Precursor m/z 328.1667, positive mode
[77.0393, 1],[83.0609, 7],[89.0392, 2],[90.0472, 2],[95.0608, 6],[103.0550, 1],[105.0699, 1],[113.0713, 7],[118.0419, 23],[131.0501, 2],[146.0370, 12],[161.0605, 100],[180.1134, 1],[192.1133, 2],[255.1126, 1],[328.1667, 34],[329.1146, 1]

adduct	[M+H]+
formula	C18H21N3O3
fragments	161.0605 C10H9O2+, 118.0419 C6H4N3+, 113.0713 C5H9N2O+, 95.0608 C5H7N2+, 83.0609 C4H7N2+
smiles	COc1ccc2oc(CNC3CCOC3c3ccnn3C)cc2c1
instrument	Bruker timsTOF Pro 2
collision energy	stepped 20/40/60 eV
ccs	168.4
